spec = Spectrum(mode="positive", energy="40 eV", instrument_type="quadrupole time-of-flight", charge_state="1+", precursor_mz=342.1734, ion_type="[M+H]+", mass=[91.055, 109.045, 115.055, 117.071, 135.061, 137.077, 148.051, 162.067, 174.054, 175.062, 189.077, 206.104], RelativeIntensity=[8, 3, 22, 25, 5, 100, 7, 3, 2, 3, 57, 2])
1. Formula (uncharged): C18H20FN5O
2. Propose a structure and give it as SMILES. Cc1cc(F)ccc1C(C)NC(=O)c1cn(C)nc1-c1cnn(C)c1
